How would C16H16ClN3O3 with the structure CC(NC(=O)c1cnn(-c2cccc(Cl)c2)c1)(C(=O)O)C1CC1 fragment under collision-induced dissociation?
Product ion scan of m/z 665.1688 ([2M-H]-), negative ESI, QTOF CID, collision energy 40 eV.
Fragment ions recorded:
177.023:8 261.080:4 288.091:11 332.080:100
